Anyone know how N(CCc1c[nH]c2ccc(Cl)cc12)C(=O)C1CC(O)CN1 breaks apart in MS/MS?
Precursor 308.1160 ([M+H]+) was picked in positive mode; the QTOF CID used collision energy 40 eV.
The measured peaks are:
178.0428 : 100; 143.0743 : 33; 86.0608 : 79; 68.0502 : 10
Ion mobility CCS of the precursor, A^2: 166.7
